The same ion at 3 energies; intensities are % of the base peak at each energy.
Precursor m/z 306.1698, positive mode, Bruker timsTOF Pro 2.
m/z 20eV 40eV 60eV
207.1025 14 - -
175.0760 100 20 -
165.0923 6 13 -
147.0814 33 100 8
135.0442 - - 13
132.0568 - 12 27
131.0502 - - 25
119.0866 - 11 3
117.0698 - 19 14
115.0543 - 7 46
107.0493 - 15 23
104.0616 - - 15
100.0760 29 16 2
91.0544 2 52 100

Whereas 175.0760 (C11H11O2+) is the most intense fragment under gentle conditions, 91.0544 (C7H7+) prevails under harsh ones.
adduct: [M+H]+
formula: C17H23NO4
smiles: CC1CC1C(=O)NC(C)(CC(=O)OC)c1cccc(OC)c1
name: methyl 3-(3-methoxyphenyl)-3-[(2-methylcyclopropyl)formamido]butanoate
